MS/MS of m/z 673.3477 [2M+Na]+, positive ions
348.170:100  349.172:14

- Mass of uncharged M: 325.1790
- Identify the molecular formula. C19H23N3O2
- What's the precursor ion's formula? C38H46N6NaO4+
- Unsaturation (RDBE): 10
- Instrument: Bruker timsTOF Pro 2
- Energy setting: 20/40/60 eV combined
- Collision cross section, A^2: 252.3
